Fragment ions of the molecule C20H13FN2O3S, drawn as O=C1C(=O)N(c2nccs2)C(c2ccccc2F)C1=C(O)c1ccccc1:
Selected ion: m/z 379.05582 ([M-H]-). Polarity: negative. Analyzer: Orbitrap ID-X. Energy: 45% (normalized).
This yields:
56.98023(424),95.03024(999) "C6H4F-",145.02971(820) "C9H5O2-",147.04536(194) "C9H7O2-",148.03319(146) "C9H5FO-",197.07754(610) "C14H10F-",205.06625(364) "C15H9O-",225.07271(603) "C15H10FO-"
